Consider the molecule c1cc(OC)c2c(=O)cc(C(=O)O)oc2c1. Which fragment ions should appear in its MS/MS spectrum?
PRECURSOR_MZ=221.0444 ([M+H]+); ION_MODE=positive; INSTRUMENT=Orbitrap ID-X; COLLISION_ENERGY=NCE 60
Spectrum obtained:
68.9970 75
78.0463 172
89.0384 58
93.0334 43
94.0413 31
95.0490 41
104.0256 28
105.0334 48
106.0413 38
108.0205 175
122.0362 37
134.0361 538
136.0154 27
150.0310 77
154.0260 94
161.0233 111
162.0311 238
178.0261 999
206.0209 749
